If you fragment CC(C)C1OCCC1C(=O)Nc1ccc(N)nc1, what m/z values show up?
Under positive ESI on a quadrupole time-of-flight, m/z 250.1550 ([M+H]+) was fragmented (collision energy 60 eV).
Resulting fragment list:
+ below 5%: 108.057 [C5H6N3+]
++ 5-30%: 76.019 [C5H2N+] 81.046 82.053 83.062 93.046 [C5H5N2+] 109.040 110.072 [C5H8N3+] 137.036
+++ above 30% of base peak: 91.030 [C5H3N2+] 119.025 [C6H3N2O+] 136.052 [C6H6N3O+]
